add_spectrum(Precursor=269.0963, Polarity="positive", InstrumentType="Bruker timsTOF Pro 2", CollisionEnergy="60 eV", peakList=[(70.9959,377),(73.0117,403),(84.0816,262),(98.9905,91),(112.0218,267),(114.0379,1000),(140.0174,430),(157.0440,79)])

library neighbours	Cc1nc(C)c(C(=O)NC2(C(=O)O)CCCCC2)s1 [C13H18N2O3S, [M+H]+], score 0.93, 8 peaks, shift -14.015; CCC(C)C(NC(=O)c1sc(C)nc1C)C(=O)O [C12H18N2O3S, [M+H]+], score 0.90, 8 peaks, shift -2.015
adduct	[M+H]+
candidate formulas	C9H17FN2O4S (-1.1 ppm), C10H10F2N6O (+2.3 ppm), C12H16N2O3S (+3.2 ppm), C10H13FN6S (-6.0 ppm); 29 CHNOPSFCl formulas within 10 ppm
formula	C12H16N2O3S
smiles	Cc1nc(C)c(C(=O)NC2(C(=O)O)CCCC2)s1
